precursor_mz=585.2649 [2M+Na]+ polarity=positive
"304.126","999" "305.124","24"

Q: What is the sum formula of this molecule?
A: C13H19N3O4
Q: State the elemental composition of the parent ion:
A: C26H38N6NaO8+
Q: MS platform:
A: Bruker timsTOF Pro 2
Q: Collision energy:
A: 40 eV
Q: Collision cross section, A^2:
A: 234.8
